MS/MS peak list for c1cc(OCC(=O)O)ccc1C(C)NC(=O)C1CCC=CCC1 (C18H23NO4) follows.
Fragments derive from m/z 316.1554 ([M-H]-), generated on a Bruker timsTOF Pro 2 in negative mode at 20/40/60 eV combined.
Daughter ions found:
strong (>30%): 119.050 [C8H7O-]
medium (5-30%): 133.065 [C9H9O-] 138.092 [C8H12NO-] 258.149 [C16H20NO2-] 316.154 [C18H22NO4-]
CCS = 199.9
